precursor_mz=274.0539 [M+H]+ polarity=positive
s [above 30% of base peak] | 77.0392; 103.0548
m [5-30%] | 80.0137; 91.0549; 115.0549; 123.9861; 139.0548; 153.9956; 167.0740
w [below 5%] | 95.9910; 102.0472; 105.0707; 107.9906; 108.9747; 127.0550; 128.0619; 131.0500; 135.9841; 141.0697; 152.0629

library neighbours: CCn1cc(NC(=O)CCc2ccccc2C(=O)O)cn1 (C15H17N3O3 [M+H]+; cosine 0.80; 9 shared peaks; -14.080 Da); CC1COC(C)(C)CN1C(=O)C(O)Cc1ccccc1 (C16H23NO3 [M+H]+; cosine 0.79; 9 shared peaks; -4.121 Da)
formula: C14H11NO3S
smiles: O=C(O)c1csc(NC(=O)C2Cc3ccccc32)c1
name: 5-{bicyclo[4.2.0]octa-1,3,5-triene-7-amido}thiophene-3-carboxylic acid
instrument: Bruker timsTOF Pro 2
collision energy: 60 eV
ccs: 165.5
